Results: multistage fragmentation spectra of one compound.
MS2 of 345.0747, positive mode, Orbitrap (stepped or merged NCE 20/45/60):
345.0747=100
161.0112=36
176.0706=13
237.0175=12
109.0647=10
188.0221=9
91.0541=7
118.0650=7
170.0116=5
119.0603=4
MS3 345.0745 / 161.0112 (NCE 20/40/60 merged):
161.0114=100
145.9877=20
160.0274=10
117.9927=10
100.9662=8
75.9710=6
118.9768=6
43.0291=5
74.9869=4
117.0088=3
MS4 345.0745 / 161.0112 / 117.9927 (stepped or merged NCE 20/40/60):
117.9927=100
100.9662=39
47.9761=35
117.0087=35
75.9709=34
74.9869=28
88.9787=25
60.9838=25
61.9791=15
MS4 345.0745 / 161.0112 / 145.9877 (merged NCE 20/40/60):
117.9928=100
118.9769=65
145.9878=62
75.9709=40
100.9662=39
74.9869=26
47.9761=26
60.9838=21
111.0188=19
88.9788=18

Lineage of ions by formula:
C16H14ClN4O3+, minus C11H8N2O gives C5H6ClN2O2+, minus C2H3O gives C3H3ClN2O+
C16H14ClN4O3+, minus C11H8N2O gives C5H6ClN2O2+, minus CH3 gives C4H3ClN2O2+
ADDUCT	[M+H]+
FORMULA	C16H13ClN4O3
SMILES	c1c(Oc2ccc(C)cc2)ncnc1-n1ncc(OC)c(Cl)c1=O
